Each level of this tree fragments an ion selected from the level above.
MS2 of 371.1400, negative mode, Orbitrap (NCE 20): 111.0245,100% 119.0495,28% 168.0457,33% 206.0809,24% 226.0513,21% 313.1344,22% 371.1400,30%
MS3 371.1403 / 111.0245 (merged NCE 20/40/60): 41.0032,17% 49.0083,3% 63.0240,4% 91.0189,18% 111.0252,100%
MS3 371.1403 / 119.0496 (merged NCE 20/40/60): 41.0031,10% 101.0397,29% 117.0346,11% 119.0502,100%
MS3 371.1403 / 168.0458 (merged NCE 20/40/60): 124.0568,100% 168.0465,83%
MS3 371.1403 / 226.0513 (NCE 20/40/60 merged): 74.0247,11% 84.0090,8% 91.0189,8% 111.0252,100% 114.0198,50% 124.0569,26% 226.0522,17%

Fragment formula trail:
C20H20FN2O4-, minus C12H13FN2O3 gives C8H7O-
1. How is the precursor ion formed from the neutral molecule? [M-H]-
2. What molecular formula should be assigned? C20H21FN2O4
3. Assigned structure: O=C(COc1ccc(F)cc1)NCC(=O)N1CCOC(c2ccccc2)C1
